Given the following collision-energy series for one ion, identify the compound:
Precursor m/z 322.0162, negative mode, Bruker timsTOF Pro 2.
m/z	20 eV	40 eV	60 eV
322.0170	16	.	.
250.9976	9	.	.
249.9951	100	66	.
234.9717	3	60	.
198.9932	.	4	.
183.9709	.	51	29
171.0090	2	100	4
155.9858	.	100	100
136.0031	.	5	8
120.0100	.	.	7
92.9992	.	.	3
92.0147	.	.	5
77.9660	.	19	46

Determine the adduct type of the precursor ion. [M-H]-
Assign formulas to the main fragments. 249.9951 C8H9ClNO4S-; 77.9660 NO2S-
Which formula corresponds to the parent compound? C11H14ClNO6S
Please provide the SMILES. COc1cc(Cl)c(S(=O)(=O)NCCC(=O)O)cc1OC
Compound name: 3-(2-chloro-4,5-dimethoxybenzenesulfonamido)propanoic acid
